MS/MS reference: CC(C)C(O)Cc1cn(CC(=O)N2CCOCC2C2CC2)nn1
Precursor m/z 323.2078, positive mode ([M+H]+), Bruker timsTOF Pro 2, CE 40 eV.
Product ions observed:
72.045 294 C3H6NO+
80.050 226 C5H6N+
82.065 194 C5H8N+
83.049 210 C5H7O+
85.052 336
86.060 360 C4H8NO+
93.070 246 C7H9+
98.061 286 C5H8NO+
107.073 214 C7H9N+
110.096 206 C7H12N+
112.076 238 C6H10NO+
122.097 938 C8H12N+
126.092 436 C7H12NO+
138.091 190 C8H12NO+
140.108 999 C8H14NO+
305.198 336 C16H25N4O2+
CCS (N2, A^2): 184.4
